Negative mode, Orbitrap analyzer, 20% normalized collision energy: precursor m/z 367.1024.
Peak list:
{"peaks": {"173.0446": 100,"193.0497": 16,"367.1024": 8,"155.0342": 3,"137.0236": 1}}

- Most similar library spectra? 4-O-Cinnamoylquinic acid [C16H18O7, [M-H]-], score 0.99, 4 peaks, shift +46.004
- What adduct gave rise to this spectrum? [M-H]-
- Anyone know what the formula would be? C17H20O9
- Into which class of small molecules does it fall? Organic oxygen compounds > Organooxygen compounds > Alcohols and polyols
- To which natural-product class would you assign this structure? Shikimates and Phenylpropanoids; Phenylpropanoids (C6-C3)
- Identify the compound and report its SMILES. COc1cc(C=CC(=O)OC2C(O)CC(O)(C(=O)O)CC2O)ccc1O
- Substance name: 4-Feruloylquinic acid
- Known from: Coffea canephora, Coffea arabica
